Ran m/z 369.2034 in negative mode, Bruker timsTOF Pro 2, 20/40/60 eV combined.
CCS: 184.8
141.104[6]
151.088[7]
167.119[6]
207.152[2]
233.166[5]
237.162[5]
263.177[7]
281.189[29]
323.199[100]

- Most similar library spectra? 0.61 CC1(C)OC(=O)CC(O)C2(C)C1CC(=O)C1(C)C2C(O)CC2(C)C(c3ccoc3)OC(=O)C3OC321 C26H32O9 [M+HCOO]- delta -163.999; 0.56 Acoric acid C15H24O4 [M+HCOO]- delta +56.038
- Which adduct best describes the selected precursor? [M+HCOO]-
- Write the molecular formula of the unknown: C17H28N2O4
- Interpreted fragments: 323.199 C17H27N2O4-; 281.189 C15H25N2O3-; 263.177 C15H23N2O2-; 237.162 C13H21N2O2-; 233.166 C14H21N2O-; 167.119 C9H15N2O-; 151.088 C8H11N2O-; 141.104 C7H13N2O-
- Structural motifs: amide; alcohol
- In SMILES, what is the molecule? CC(=O)NC1(C(=O)NC2CC(O)C23CCOCC3)CCCCC1
